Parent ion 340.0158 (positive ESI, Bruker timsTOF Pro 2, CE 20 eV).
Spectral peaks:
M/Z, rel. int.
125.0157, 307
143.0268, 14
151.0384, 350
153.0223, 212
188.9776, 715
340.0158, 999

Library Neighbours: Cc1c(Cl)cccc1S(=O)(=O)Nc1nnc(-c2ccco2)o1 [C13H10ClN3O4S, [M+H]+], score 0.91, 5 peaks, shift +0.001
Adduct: [M+H]+
Candidate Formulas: C7H13F3N3O3PS2 (-0.8 ppm), C13H10ClN3O4S (+1.4 ppm), C9H8F3N5O2S2 (+4.0 ppm), C10H7FN7O2PS (-5.4 ppm); 109 CHNOPSFCl formulas within 10 ppm
Formula: C13H10ClN3O4S
Fragments: 188.9776 C7H6ClO2S+; 125.0157 C7H6Cl+
Diagnostic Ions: 125.0157 = chlorobenzyl
Smiles: o1cccc1-c1nnc(NS(=O)(=O)c2cc(C)ccc2Cl)o1
